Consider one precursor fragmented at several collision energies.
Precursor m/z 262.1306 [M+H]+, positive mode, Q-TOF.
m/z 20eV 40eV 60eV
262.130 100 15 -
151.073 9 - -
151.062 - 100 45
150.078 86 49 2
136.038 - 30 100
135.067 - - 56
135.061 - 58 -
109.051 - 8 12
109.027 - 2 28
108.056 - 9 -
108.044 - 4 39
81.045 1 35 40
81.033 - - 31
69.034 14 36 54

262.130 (C12H16N5O2+) is most intense at low collision energy but is overtaken by 136.038 (C7H6NO2+) at high collision energy.
FRAGMENTS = 150.078 C6H8N5+; 136.038 C7H6NO2+; 135.067 C6H7N4+; 108.044 C6H6NO+; 81.045 C4H5N2+; 69.034 C4H5O+
FORMULA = C12H15N5O2
SMILES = CNc1cnc(-c2noc(CC3CCOC3)n2)cn1
